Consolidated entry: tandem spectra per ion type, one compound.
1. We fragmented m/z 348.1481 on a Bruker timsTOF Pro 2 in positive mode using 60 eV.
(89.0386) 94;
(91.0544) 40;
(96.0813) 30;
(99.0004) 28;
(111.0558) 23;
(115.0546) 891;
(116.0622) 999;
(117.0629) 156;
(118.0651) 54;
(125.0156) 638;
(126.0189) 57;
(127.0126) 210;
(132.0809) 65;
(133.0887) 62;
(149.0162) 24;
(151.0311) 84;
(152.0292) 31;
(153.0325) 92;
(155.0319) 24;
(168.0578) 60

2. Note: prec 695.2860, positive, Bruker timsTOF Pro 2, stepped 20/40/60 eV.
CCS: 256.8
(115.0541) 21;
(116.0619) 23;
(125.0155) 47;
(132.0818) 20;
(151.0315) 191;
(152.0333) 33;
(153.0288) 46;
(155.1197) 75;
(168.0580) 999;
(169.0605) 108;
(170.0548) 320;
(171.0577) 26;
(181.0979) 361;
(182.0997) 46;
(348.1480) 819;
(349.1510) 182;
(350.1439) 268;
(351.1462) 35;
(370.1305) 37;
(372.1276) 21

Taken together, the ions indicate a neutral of 347.1408 from 348.1481 as [M+H]+; 347.1394 from 695.2860 as [2M+H]+.
Determine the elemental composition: C18H22ClN3O2. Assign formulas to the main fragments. from the [2M+H]+ precursor, 348.1480 C18H23ClN3O2+; 181.0979 C9H13N2O2+; 168.0580 C9H11ClN+; 155.1197 C8H15N2O+; 151.0315 C9H8Cl+. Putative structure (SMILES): Cc1noc(C)c1CCCNC(=O)NC1CC1c1cccc(Cl)c1.
